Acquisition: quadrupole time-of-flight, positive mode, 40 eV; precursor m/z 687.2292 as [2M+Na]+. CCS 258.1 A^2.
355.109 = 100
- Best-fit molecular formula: C17H20N2O3S
